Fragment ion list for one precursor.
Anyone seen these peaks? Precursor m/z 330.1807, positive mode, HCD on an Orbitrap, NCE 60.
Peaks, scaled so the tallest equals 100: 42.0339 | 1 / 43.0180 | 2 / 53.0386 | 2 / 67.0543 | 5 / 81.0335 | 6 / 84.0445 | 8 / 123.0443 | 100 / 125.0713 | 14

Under [M+H]+, neutral M equals 330.1807 - 1.0073 = 329.1734 Da.
Against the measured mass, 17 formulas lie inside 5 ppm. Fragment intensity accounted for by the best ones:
C13H24ClN7O +1.0 ppm, 100%
C12H24N7O2P +1.6 ppm, 100%
C18H23N3O3 -1.6 ppm, 100%
C11H20FN9O2 +3.1 ppm, 100%
Candidate C18H23N3O3 preferred (-1.6 ppm, RDBE 9); candidates such as C13H24ClN7O achieve the same coverage only with more heteroatom kinds.
Fragment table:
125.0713 C6H9N2O+, loss of C12H15NO2
123.0443 C7H7O2+, loss of C11H17N3O
84.0445 C4H6NO+, loss of C14H18N2O2
81.0335 C5H5O+, loss of C13H19N3O2
67.0543 C5H7+, loss of C13H17N3O3
Solution: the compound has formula C18H23N3O3 and SMILES Cc1cc(OC2CCN(C(=O)c3cc(C)oc3C)CC2)nc(C)n1.
